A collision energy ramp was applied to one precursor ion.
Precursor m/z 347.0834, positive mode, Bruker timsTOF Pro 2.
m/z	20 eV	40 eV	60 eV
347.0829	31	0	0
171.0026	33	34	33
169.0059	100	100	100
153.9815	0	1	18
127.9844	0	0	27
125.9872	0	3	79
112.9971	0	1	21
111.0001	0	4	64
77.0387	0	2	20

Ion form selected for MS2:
[M+H]+
Exercise: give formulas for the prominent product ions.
153.9815 C7H3ClO2+, 111.0001 C6H4Cl+, 77.0387 C6H5+
Which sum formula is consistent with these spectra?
C14H19ClN2O4S
Putative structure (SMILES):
COc1cc(Cl)ccc1C(=O)N1CCCC(CS(N)(=O)=O)C1
